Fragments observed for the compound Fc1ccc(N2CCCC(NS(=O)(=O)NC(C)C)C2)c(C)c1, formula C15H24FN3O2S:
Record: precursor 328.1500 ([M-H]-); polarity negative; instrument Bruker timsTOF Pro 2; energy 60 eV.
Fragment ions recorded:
large (30-100%): 78.974 [HNO2S-]; 94.993 [H3N2O2S-]; 63.963 [O2S-]; 105.998 [C2H4NO2S-]; 64.971 [HO2S-]
medium (5-30%): 105.995; 77.965 [NO2S-]
small (0-5%): 77.979; 137.040; 137.043; 162.073 [C10H9FN-]; 93.997 [CH4NO2S-]; 137.036; 162.070 [C5H12N3OS-]; 124.054
CCS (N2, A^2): 178.3
